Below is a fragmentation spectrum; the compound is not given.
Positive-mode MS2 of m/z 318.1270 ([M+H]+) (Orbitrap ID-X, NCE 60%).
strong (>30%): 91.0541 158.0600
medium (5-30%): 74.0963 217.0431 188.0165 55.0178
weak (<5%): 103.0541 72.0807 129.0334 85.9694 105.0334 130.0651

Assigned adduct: [M+H]+. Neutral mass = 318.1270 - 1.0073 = 317.1197 Da.
5 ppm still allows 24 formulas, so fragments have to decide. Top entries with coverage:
C16H19N3O2S -0.2 ppm, 100%
C18H20ClNO2 +4.6 ppm, 92%
C9H16FN9OS +4.6 ppm, 100%
C11H14F3N7O -4.6 ppm, 92%
Rather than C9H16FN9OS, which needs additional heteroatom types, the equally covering C16H19N3O2S is selected (-0.2 ppm, RDBE 9).
Annotated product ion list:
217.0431 C11H9N2OS+, loss of C5H11NO
188.0165 C10H6NOS+, loss of C6H14N2O
74.0963 C4H12N+, loss of C12H8N2O2S
72.0807 C4H10N+, loss of C12H10N2O2S
55.0178 C3H3O+, loss of C13H17N3OS
Bond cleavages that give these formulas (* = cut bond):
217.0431 *CSc1nc(=O)cc(-c2ccccc2)[nH]1
74.0963 *N(CC)CC
72.0807 *N(CC)CC
With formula C16H19N3O2S, the structure that explains the spectrum is CCN(CC)C(=O)CSc1nc(=O)cc(-c2ccccc2)[nH]1.
